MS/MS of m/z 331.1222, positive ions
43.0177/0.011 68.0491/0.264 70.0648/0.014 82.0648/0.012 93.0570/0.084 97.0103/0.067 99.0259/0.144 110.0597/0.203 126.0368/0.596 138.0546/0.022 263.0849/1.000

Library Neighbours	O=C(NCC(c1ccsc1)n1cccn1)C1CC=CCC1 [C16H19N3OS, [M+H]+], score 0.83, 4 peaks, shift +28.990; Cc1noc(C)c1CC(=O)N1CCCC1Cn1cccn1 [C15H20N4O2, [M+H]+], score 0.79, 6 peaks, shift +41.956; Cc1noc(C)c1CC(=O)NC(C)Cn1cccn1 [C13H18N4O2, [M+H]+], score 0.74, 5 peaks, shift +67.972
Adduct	[M+H]+
Neutral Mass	330.1150
Formula	C16H18N4O2S
Precursor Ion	C16H19N4O2S+
Smiles	Cc1noc(C)c1CC(=O)NCC(c1cccs1)n1cccn1
Instrument	Orbitrap ID-X
Collision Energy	stepped or merged NCE 15/20/60
